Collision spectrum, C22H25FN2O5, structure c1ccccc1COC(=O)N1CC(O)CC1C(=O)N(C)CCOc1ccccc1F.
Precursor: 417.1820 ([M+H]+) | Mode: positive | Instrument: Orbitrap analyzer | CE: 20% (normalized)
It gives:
{176.1072, 100%} (C11H14NO+)
{91.0542, 91%} (C7H7+)
{260.1448, 13%}
{373.1922, 10%} (C21H26FN2O3+)
{215.1029, 8%} (C9H15N2O4+)
{170.0977, 7%} (C9H13FNO+)
{86.0600, 5%} (C4H8NO+)
{309.1248, 5%} (C15H18FN2O4+)
